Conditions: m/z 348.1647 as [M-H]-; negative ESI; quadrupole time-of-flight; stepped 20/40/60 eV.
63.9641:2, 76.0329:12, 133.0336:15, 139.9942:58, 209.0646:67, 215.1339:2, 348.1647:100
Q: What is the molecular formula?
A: C19H27NO3S
Q: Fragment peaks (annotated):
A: 209.0646 C11H13O2S-; 139.9942 C6H4O2S-; 133.0336 C5H9O2S-
Q: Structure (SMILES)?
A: c1cc(S(=O)(=O)C2CCCC2)ccc1C(=O)NC1(C)CCCCC1
